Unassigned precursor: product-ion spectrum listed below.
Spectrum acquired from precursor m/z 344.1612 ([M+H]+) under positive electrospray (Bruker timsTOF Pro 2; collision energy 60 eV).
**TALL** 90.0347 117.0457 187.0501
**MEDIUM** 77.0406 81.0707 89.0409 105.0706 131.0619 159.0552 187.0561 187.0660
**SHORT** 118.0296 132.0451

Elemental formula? C18H21N3O4. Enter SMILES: Cc1nc(-c2cccc(C(=O)N3CCCC(CCC(=O)O)C3)c2)no1.
